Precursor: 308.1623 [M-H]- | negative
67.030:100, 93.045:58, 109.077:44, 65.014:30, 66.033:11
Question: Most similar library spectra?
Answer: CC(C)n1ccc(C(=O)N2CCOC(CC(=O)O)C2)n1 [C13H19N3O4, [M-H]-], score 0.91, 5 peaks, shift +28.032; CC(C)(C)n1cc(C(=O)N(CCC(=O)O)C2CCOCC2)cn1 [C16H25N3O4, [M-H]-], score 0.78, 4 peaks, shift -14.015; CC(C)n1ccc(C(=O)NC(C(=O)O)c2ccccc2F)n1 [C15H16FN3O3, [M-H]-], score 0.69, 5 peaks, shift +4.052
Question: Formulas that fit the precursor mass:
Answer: C15H23N3O4 (+2.3 ppm), C13H28NO5P (-3.0 ppm), C13H28FN3S2 (-4.2 ppm), C15H23F4NO (-6.5 ppm), C16H24FN3S (+6.7 ppm); 20 CHNOPSFCl formulas within 10 ppm
Question: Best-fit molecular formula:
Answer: C15H23N3O4
Question: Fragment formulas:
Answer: 109.077 C6H9N2-; 93.045 C5H5N2-; 67.030 C3H3N2-; 66.033 C4H4N-; 65.014 C3HN2-
Question: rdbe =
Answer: 6
Question: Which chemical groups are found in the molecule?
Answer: carboxylic acid, amide, pyrazole
Question: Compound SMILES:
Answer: C1(CNC(=O)c2ccn(C(C)C)n2)(CC(=O)O)CCOCC1
Question: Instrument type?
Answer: Bruker timsTOF Pro 2
Question: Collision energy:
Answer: 60 eV
Question: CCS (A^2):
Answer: 182.5
